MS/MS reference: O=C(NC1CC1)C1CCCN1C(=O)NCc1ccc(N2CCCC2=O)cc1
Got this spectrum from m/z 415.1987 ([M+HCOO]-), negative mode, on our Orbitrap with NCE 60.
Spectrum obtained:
	44.998(100)
	54.034(5)
	125.071(3)
	151.087(3)
	153.103(45)
	164.057(9)
